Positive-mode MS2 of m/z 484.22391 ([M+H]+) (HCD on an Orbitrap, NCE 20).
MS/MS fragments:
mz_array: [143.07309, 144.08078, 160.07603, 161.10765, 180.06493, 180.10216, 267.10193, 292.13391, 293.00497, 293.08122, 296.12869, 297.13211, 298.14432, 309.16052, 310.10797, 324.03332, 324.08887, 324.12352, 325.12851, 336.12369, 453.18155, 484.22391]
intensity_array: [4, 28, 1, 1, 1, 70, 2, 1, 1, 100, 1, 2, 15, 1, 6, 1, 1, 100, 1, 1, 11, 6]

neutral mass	483.2158
precursor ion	C29H30N3O4+
fragments	453.18155 C28H25N2O4+; 324.12352 C19H18NO4+; 310.10797 C18H16NO4+; 298.14432 C18H20NO3+; 293.08122 C18H13O4+; 180.10216 C10H14NO2+; 144.08078 C10H10N+; 143.07309 C10H9N+
neutral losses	CH5N (methylamine) to 453.18155
formula	C29H29N3O4
rdbe	17
class	Isoquinolones and derivatives
groups	amide, lactam, methoxy, benzene ring, indole
smiles	c12ccccc1[nH]cc2CCNC(=O)C1c2ccccc2C(=O)N(C)C1c1ccc(OC)c(OC)c1
